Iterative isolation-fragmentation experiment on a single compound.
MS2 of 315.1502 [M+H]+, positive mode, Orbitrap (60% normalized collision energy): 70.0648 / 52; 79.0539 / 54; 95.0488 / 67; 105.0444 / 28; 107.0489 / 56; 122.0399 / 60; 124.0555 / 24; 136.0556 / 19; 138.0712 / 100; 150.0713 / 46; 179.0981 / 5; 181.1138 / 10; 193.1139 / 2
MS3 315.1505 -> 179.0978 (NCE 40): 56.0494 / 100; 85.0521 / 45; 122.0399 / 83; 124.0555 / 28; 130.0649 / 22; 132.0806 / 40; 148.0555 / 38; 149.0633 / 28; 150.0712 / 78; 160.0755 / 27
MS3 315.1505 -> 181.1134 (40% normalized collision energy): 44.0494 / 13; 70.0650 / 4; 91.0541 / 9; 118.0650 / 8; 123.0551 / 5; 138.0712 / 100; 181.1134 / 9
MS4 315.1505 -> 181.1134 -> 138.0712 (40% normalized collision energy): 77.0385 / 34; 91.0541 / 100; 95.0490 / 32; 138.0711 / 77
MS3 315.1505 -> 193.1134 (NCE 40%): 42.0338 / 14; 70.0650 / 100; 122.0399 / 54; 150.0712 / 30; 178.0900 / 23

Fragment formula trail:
C18H20FN2O2+ -(C8H8O2)-> C10H12FN2+
C18H20FN2O2+ -(C8H6O2)-> C10H14FN2+ -(C2H5N)-> C8H9FN+
C18H20FN2O2+ -(C7H6O2)-> C11H14FN2+
1. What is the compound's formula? C18H19FN2O2
2. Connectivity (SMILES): c1cccc(OCC(=O)N2CCN(c3ccccc3F)CC2)c1
